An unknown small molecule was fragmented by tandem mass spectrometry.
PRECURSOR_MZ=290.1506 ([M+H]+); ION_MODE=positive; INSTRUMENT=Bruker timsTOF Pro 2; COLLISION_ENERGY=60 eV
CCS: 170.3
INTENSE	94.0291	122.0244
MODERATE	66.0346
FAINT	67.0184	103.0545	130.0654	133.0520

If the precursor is [M+H]+, then M = 290.1506 - 1.0073 = 289.1433 Da.
Note: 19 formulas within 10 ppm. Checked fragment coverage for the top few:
C8H19N9OS 0.0 ppm, 98%
C15H19N3O3 +2.4 ppm, 100%
C9H20N7O2P +5.9 ppm, 99%
C8H16FN9O2 +7.7 ppm, 100%
Candidate C15H19N3O3 preferred (+2.4 ppm, RDBE 8); candidates such as C8H16FN9O2 achieve the same coverage only with more heteroatom kinds.
Fragment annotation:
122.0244 C6H4NO2+, loss of C9H16N2O
94.0291 C5H4NO+, loss of C10H16N2O2
67.0184 C4H3O+, loss of C11H17N3O2
66.0346 C4H4N+, loss of C11H16N2O3
Fragment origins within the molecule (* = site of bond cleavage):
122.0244 *Oc1cc(C(*)=O)ccn1
94.0291 *Oc1cc(*)ccn1
66.0346 *C1CCCN1*
Structure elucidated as NC(=O)C1CCCN1C(=O)c1ccnc(OC2CCC2)c1; its formula is C15H19N3O3.
